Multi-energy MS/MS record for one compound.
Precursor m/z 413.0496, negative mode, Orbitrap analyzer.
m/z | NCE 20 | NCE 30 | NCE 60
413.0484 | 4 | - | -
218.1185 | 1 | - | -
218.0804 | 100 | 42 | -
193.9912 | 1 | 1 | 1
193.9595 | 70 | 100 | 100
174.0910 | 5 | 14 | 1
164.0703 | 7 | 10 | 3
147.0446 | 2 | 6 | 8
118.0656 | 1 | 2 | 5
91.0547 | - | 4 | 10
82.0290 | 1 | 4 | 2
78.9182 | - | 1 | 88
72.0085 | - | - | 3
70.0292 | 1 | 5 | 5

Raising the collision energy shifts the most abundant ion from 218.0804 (C12H12NO3-) to 193.9595 (C8H5BrN-).
Question: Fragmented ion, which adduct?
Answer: [M-H]-
Question: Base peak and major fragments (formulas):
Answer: 218.0804 C12H12NO3-; 193.9595 C8H5BrN-; 174.0910 C11H12NO-; 164.0703 C9H10NO2-; 91.0547 C7H7-; 78.9182 Br-
Question: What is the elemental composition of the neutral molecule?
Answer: C20H19BrN2O3
Question: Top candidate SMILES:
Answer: O=C(CCn1ccc2cc(Br)ccc21)NC(Cc1ccccc1)C(=O)O
